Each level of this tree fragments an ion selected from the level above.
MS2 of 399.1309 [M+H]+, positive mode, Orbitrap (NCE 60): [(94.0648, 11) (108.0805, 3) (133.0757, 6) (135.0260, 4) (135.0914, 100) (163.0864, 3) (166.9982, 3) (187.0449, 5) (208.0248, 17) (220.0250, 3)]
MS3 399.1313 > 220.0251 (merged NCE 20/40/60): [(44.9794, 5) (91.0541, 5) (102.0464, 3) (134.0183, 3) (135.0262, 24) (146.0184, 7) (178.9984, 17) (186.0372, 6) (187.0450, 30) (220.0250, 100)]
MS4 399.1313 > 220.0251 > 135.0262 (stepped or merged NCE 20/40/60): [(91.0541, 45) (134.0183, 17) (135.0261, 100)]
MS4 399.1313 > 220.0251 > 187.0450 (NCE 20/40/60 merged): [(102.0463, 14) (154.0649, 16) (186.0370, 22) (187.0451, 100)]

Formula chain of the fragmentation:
C20H23N4OS2+ -(C9H13N3O)-> C11H10NS2+ -(HS)-> C11H9NS+
Provide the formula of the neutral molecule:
C20H22N4OS2
In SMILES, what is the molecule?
Cc1nc(-c2cc3c(s2)CCN(C(=O)C2CCc4cnn(C)c4C2)C3)cs1
